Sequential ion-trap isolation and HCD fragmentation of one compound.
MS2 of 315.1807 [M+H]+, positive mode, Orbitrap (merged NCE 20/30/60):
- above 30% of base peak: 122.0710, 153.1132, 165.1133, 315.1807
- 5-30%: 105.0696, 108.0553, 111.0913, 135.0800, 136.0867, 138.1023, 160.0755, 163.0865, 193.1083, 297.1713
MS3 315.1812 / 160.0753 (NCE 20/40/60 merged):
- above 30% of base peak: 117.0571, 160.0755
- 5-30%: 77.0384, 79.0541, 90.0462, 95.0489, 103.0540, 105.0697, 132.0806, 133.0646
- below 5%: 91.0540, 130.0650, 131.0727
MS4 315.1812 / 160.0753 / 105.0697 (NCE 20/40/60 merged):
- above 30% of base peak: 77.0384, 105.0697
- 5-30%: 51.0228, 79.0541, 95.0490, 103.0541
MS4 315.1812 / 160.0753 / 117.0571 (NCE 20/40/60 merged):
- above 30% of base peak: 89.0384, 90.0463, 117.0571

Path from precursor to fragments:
C17H23N4O2+, minus C7H13N3O gives C10H10NO+, minus C2HNO gives C8H9+
C17H23N4O2+, minus C7H13N3O gives C10H10NO+, minus C2H3O gives C8H7N+
What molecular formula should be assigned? C17H22N4O2
Structure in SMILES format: CCn1ncc(C=NNC(=O)COc2cc(C)cc(C)c2)c1C
